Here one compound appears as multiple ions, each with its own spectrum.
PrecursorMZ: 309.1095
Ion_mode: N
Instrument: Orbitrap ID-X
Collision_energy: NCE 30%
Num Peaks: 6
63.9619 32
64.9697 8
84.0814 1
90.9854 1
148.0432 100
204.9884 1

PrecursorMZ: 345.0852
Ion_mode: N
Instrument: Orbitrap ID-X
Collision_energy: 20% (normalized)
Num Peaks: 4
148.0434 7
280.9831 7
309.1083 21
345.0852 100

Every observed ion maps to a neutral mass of 310.1168 from 309.1095 as [M-H]-; 310.1158 from 345.0852 as [M+Cl]-.
FORMULA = C12H20F2N2O3S
FRAGMENTS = from the [M+Cl]- precursor, 309.1083 C12H19F2N2O3S-; 148.0434 C5H10NO2S-
SMILES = O=S1(=O)CCCN(C(=O)NC2CCC(F)(F)CC2)CC1
